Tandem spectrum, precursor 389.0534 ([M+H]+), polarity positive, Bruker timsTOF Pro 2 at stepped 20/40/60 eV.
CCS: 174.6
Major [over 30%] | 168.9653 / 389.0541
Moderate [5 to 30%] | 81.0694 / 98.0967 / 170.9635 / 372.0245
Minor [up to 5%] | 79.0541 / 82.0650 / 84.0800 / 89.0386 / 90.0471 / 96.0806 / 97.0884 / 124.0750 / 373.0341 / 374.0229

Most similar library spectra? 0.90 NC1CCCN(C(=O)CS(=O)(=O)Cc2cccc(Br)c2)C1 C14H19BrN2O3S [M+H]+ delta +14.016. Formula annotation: C15H21BrN2O3S. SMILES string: CC1CC(N)CCN1C(=O)CS(=O)(=O)Cc1cccc(Br)c1.
